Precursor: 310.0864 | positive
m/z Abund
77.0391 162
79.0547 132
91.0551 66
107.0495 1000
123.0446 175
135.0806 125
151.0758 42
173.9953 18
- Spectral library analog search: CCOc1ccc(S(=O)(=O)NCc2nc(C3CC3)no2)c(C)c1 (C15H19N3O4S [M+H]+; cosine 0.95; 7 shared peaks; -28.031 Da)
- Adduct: [M+H]+
- Candidate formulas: C13H15N3O4S (+2.6 ppm), C16H11F4NO (+4.7 ppm), C13H12FN3O5 (+9.8 ppm), C10H16F5NO2S (-9.9 ppm); 57 CHNOPSFCl formulas within 10 ppm
- Composition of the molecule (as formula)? C13H15N3O4S
- Key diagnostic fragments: 77.0391 = phenyl
- Deduced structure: CCOc1ccc(S(=O)(=O)Nc2ccc(O)nn2)c(C)c1
- MS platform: Bruker timsTOF Pro 2
- Energy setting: 40 eV
- Collision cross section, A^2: 172.6
